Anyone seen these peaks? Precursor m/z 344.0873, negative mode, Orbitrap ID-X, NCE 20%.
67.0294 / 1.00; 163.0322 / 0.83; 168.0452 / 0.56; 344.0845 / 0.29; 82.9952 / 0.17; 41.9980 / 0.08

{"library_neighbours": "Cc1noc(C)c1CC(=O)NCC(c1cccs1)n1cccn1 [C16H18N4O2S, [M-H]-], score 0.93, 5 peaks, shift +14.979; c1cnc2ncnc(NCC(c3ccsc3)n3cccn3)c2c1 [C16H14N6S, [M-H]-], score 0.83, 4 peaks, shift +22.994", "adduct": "[M-H]-", "formula": "C17H16FN3O2S", "diagnostic_ions": "41.9980 = cyanate", "smiles": "COc1ccc(C(=O)NCC(c2cccs2)n2cccn2)cc1F"}
